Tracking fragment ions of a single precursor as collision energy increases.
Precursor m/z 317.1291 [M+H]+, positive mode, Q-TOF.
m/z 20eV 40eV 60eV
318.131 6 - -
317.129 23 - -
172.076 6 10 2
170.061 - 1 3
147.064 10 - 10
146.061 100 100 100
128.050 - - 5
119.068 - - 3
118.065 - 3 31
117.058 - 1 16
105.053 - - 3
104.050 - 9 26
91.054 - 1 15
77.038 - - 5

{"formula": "C20H16N2O2", "name": "6-[(5-methyl-2-phenyl-1,3-oxazol-4-yl)methoxy]quinoline", "smiles": "Cc1oc(-c2ccccc2)nc1COc1ccc2ncccc2c1"}
